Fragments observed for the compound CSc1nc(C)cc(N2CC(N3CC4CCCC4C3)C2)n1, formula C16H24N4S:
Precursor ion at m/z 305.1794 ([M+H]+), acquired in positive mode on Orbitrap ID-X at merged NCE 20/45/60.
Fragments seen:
168.0589 999
305.1796 929
124.1117 237
139.0322 236
196.0904 136
150.1275 93
136.1119 81
194.0747 73
